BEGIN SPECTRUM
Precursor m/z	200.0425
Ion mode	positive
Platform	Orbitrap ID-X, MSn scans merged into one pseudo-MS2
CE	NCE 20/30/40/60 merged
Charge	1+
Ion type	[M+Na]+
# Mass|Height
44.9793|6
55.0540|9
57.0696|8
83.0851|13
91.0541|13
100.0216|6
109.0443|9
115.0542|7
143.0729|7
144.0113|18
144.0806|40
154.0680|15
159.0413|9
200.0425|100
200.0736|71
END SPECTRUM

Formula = C8H7N3O2
Rdbe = 7
Smiles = Cn1c(C(=O)O)nc2ncccc21
Name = 1-Methyl-1H-imidazo[4,5-b]pyridine-2-carboxylic acid
